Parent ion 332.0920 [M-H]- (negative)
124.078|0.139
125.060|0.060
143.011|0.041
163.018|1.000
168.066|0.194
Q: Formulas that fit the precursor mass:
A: C15H15F4NO3 (+1.4 ppm), C17H16FNO5 (-5.9 ppm), C14H17F2NO6 (-9.4 ppm); 72 CHNOPSFCl formulas within 10 ppm
Q: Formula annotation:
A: C15H15F4NO3
Q: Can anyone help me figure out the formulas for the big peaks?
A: 168.066 C8H10NO3-; 163.018 C7H3F4-; 143.011 C7H2F3-; 125.060 C7H9O2-
Q: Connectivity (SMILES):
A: O=C(NC1CCC(C(=O)O)CC1)c1cccc(C(F)(F)F)c1F
Q: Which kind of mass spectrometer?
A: Bruker timsTOF Pro 2
Q: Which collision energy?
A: 40 eV
Q: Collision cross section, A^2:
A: 178.7
